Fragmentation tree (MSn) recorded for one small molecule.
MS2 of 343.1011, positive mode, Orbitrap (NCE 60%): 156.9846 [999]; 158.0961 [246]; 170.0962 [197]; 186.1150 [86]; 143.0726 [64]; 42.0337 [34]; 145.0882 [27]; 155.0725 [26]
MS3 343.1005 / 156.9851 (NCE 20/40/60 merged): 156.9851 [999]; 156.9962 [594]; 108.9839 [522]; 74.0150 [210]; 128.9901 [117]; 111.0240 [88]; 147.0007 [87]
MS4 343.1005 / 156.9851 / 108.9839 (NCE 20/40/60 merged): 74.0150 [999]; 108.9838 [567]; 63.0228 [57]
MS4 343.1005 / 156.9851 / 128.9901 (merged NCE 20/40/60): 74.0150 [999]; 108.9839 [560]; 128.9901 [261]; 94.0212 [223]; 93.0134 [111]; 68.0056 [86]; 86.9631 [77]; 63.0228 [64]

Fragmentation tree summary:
C19H17ClFN2O+, minus C12H14N2 gives C7H3ClFO+, minus CHFO gives C6H2Cl+
C19H17ClFN2O+, minus C12H14N2 gives C7H3ClFO+, minus CO gives C6H3ClF+
Question: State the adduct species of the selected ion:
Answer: [M+H]+
Question: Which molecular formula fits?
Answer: C19H16ClFN2O
Question: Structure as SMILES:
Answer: Cn1cc2c3c(cccc31)CN(C(=O)c1cc(F)ccc1Cl)CC2
Question: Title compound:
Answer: (2-CHLORO-5-FLUOROPHENYL)(1-METHYL-1,3,4,6-TETRAHYDRO-5H-AZEPINO[5,4,3-CD]INDOL-5-YL)METHANONE
